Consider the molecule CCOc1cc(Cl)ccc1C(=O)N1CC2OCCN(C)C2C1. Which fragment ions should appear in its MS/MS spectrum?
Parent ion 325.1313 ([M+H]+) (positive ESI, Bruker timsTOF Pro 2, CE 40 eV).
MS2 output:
+++ (> 30 %) at m/z 154.990 [C7H4ClO2+]	155.027 [C8H8ClO+]	183.021 [C9H8ClO2+].
++ (5–30 %) at m/z 91.055 [C7H7+]	119.049 [C8H7O+]	120.056	126.996 [C6H4ClO+]	127.031 [C7H8Cl+]	165.012 [C9H6ClO+].
+ (≤ 5 %) at m/z 99.000 [C5H4Cl+].
